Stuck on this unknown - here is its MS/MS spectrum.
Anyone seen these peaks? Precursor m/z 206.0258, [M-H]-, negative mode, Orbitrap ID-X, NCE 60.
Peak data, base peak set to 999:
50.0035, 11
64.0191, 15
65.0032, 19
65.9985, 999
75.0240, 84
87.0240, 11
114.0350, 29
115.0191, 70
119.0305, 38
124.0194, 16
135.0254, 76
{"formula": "C10H6FNO3", "smiles": "O=C(O)c1cnoc1-c1ccccc1F"}
